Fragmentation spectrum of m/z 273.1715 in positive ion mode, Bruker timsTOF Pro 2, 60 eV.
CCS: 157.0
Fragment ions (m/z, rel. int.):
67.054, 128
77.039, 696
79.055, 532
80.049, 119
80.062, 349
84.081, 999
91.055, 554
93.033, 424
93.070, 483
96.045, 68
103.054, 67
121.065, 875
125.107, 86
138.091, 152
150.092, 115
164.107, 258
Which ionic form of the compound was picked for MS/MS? [M+H]+. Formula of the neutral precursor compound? C15H20N4O. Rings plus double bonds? 8. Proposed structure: O=C(C1CC2C=CC1C2)N1CCCC1Cn1ccnn1. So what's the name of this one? 1-{[(2S)-1-{bicyclo[2.2.1]hept-5-ene-2-carbonyl}pyrrolidin-2-yl]methyl}-1H-1,2,3-triazole.
